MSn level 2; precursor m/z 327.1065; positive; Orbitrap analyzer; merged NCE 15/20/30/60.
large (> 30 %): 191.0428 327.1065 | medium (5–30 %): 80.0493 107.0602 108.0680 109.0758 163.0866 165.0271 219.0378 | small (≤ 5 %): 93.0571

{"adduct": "[M+H]+", "formula": "C14H13F3N4O2", "smiles": "CC(C(=O)NCc1ccncc1)n1nc(C(F)(F)F)ccc1=O"}
